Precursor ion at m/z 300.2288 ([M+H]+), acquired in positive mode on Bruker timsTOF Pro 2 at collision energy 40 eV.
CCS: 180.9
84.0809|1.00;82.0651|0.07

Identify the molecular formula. C15H29N3O3
Structure, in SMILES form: CCOCC(O)CN1CCN(C(=O)C2CCCN2C)CC1
